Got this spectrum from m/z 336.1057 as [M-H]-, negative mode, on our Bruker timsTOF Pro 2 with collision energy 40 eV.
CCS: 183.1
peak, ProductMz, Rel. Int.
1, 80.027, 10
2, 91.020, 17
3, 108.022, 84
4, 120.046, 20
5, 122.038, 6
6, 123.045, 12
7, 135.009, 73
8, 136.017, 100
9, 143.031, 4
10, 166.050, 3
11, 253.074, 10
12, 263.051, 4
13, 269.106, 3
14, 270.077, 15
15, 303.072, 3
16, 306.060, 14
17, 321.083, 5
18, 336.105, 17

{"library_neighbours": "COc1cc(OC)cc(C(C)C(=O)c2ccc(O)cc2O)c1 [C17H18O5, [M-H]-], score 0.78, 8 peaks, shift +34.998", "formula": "C17H17F2NO4", "fragments": "306.060 C15H10F2NO4-, 270.077 C15H12NO4-, 136.017 C7H4O3-, 135.009 C7H3O3-, 120.046 C7H6NO-", "groups": "amide, phenol, methoxy, benzene ring", "smiles": "COc1ccc(C(=O)NC(C)c2ccc(OC(F)F)cc2)c(O)c1", "name": "N-{1-[4-(difluoromethoxy)phenyl]ethyl}-2-hydroxy-4-methoxybenzamide"}
